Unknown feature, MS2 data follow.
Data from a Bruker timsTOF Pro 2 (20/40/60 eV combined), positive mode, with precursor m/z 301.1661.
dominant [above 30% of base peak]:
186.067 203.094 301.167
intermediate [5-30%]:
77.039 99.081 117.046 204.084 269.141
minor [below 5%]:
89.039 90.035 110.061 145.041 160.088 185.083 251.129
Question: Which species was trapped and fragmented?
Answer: [M+H]+
Question: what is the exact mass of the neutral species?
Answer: 300.1586
Question: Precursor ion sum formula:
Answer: C16H21N4O2+
Question: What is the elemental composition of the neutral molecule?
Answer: C16H20N4O2
Question: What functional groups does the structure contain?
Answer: amide, methoxy, benzene ring
Question: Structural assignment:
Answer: COCC1(NC(=O)c2nc(C)n(-c3ccccc3)n2)CCC1
